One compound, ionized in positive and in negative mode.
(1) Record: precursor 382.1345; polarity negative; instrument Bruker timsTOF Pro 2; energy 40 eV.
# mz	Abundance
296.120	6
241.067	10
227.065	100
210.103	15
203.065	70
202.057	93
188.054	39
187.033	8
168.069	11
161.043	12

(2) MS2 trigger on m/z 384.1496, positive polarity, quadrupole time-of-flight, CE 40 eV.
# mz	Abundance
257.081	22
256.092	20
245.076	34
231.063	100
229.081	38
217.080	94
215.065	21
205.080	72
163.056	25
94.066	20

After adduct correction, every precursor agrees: 383.1418 from 382.1345 as [M-H]-, 383.1423 from 384.1496 as [M+H]+.
Formula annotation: C19H21N5O2S
What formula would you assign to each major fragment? from the [M-H]- precursor, 203.065 C11H11N2S-, 202.057 C11H10N2S-, 188.054 C11H10NS-, 187.033 C10H7N2S-
Give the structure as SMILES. Cc1ccc(-c2csc(NC(=O)c3cn(CC4(C)COC4)nn3)n2)c(C)c1
